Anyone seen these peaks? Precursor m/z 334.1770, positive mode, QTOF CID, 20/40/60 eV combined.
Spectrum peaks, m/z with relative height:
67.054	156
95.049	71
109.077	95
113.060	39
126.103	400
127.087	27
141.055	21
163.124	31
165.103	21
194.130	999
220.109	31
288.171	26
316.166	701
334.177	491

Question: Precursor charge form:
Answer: [M+H]+
Question: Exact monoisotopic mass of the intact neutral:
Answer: 333.1689
Question: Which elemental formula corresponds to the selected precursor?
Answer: C17H24N3O4+
Question: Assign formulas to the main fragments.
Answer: 316.166 C17H22N3O3+, 194.130 C10H16N3O+, 126.103 C6H12N3+, 109.077 C6H9N2+, 67.054 C5H7+
Question: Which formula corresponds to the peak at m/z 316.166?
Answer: C17H22N3O3+
Question: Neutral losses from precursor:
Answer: H2O (water) to 316.166
Question: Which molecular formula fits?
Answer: C17H23N3O4
Question: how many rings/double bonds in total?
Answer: 8
Question: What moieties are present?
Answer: carboxylic acid, amide, piperidine
Question: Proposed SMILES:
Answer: O=C(O)C1CCC(C(=O)N2CCCC(c3noc(C4CC4)n3)C2)C1
Question: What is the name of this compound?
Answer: rac-(1R,3S)-3-[3-(5-cyclopropyl-1,2,4-oxadiazol-3-yl)piperidine-1-carbonyl]cyclopentane-1-carboxylic acid
